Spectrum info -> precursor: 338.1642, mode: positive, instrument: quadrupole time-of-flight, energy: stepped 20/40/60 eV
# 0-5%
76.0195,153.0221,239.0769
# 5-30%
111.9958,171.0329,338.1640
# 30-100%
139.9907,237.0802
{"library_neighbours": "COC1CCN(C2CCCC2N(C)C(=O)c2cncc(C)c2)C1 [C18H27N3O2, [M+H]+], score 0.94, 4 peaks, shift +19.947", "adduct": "[M+H]+", "neutral_mass": "337.1557", "formula": "C17H24ClN3O2", "groups": "amide, methoxy, tertiary amine, pyridine, pyrrolidine, aryl chloride", "smiles": "COC1CCN(C2CCCC2N(C)C(=O)c2cncc(Cl)c2)C1"}
